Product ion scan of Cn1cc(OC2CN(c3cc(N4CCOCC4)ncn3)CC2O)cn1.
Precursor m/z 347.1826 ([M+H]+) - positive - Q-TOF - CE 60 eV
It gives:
strong (>30%): 193.109 [C9H13N4O+] 233.140 [C12H17N4O+]
medium (5-30%): 137.071 [C7H9N2O+] 189.113 [C10H13N4+] 218.116 231.124 [C12H15N4O+]
weak (<5%): 119.061 [C7H7N2+] 145.077 149.082 [C7H9N4+] 160.084 187.098 [C10H11N4+] 217.109 [C11H13N4O+]
CCS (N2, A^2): 189.5
